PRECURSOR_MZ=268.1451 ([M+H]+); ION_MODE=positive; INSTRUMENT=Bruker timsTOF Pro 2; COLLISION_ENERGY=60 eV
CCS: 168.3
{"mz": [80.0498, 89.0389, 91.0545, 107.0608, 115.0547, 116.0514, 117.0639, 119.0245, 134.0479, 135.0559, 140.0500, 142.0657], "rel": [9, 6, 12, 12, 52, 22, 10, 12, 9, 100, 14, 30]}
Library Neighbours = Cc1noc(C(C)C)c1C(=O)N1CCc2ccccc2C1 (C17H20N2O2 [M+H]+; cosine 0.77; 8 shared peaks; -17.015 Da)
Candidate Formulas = C13H18FN3O2 (-1.8 ppm), C16H17N3O (+2.5 ppm), C11H23FNO3P (-8.0 ppm); 11 CHNOPSFCl formulas within 10 ppm
Formula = C16H17N3O
Diagnostic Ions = 91.0545 = benzyl/tropylium
Rdbe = 10
Smiles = O=C(Nc1ccncc1C)N1CCc2ccccc2C1
